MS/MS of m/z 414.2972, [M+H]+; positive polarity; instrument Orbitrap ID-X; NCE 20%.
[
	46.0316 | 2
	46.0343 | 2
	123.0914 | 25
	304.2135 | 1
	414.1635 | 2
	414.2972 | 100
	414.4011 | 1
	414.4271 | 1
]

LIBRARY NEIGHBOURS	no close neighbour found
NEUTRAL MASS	413.2903
FORMULA	C22H35N7O
FRAGMENTS	123.0914 C7H11N2+
GROUPS	amide, piperidine, pyrazole, pyrimidine
SMILES	CCCNc1cc(N2CCC(CCC(=O)NCc3c(C)nn(C)c3C)CC2)ncn1
